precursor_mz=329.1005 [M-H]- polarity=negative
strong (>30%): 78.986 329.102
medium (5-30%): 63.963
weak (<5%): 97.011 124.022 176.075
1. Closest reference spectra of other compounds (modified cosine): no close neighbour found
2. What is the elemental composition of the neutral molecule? C14H22N2O3S2
3. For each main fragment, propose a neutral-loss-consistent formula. 176.075 C7H14NO2S-, 78.986 CH3O2S-, 63.963 O2S-
4. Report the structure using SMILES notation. Cc1ccsc1CNC(=O)N1CCCC(S(C)(=O)=O)CC1
5. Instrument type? Bruker timsTOF Pro 2
6. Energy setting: 20 eV
7. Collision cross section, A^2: 173.5
